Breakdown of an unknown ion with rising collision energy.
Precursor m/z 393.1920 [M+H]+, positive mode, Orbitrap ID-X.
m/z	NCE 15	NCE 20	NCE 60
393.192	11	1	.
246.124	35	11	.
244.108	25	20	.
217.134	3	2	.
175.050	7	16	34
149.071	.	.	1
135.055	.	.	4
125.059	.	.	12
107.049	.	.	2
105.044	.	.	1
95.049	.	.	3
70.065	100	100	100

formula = C22H24N4O3
smiles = COc1cccc(-c2noc(C3CCCN3C(=O)Nc3cc(C)cc(C)c3)n2)c1
